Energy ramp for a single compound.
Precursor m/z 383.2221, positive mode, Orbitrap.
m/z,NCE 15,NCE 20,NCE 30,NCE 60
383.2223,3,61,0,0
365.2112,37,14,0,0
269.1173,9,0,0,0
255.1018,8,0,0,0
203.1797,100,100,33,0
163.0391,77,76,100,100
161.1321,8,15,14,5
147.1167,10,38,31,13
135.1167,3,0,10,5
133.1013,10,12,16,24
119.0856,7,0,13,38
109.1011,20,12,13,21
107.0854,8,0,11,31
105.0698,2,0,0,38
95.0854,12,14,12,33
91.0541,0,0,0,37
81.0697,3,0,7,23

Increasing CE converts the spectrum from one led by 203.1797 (C15H23+) to one led by 163.0391 (C9H7O3+).
Question: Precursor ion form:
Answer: [M+H]+
Question: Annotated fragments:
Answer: 365.2112 C24H29O3+; 203.1797 C15H23+; 163.0391 C9H7O3+; 161.1321 C12H17+; 147.1167 C11H15+; 135.1167 C10H15+; 133.1013 C10H13+; 119.0856 C9H11+
Question: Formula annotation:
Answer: C24H30O4
Question: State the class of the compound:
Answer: Phenylpropanoids and polyketides / Coumarins and derivatives
Question: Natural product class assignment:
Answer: Shikimates and Phenylpropanoids > Coumarins > Simple coumarins
Question: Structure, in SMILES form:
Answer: C=C1CCC2C(C)(C)C(O)CCC2(C)C1COc1ccc2ccc(=O)oc2c1
Question: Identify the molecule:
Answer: Gummosin
